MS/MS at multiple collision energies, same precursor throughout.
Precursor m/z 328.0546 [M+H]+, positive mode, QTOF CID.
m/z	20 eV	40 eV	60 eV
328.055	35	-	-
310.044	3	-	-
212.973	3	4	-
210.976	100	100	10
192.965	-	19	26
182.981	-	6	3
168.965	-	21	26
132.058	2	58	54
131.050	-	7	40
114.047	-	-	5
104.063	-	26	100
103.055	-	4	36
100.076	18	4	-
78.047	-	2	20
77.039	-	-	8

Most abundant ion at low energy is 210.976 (C9H8BrO+); at high energy it is 104.063 (C8H8+).
MS2 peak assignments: 210.976 C9H8BrO+; 192.965 C9H6Br+; 168.965 C7H6Br+; 132.058 C9H8O+; 131.050 C9H7O+; 104.063 C8H8+; 103.055 C8H7+; 100.076 C5H10NO+. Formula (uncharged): C14H18BrNO3. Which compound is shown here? (3R,5S)-1-(5-bromo-2-ethylbenzoyl)piperidine-3,5-diol. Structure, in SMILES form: CCc1ccc(Br)cc1C(=O)N1CC(O)CC(O)C1.
